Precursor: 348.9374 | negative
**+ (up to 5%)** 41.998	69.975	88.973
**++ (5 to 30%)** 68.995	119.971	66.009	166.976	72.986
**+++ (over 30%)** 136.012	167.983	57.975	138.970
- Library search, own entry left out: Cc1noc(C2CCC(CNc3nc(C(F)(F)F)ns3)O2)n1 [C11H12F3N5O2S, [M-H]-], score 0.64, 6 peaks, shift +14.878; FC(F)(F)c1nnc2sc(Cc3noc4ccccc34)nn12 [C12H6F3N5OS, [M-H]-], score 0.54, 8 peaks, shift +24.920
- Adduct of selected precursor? [M-H]-
- Molecular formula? C10H6BrF3N4S
- Proposed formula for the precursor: C10H5BrF3N4S-
- What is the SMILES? FC(F)(F)c1nnc2n1NC(c1ccc(Br)cc1)S2
- Instrument: Orbitrap ID-X
- Which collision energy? NCE 60
